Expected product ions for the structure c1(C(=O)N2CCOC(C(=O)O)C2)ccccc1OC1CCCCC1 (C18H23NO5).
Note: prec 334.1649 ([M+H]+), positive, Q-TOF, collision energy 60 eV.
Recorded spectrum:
- s 30-100%: 121.0293
- m 5-30%: 86.0605 93.0341
- w 0-5%: 132.0663
